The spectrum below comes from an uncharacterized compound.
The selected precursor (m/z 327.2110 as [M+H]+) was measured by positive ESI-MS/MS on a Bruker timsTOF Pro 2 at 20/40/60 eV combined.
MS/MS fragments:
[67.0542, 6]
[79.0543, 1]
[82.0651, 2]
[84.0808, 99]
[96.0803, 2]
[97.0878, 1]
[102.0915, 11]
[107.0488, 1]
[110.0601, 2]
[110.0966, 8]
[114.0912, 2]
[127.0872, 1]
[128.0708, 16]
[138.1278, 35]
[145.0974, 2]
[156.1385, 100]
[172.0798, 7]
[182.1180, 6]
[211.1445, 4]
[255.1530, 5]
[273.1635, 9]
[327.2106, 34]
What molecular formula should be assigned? C17H30N2O2S. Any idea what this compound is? 4-(cyclopropylmethoxy)-N-[3-(ethylsulfanyl)cyclopentyl]piperidine-1-carboxamide. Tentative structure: CCSC1CCC(NC(=O)N2CCC(OCC3CC3)CC2)C1.
